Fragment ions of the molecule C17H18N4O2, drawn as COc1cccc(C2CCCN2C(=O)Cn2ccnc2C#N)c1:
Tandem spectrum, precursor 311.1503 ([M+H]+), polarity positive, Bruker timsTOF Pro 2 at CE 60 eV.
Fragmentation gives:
strong (> 30 %): [70.0661 [C4H8N+]; 77.0394 [C6H5+]; 91.0548 [C7H7+]; 121.0653 [C8H9O+]]
medium (5–30 %): [78.0469 [C6H6+]; 115.0549 [C9H7+]; 131.0500 [C9H7O+]; 146.0734 [C8H8N3+]]
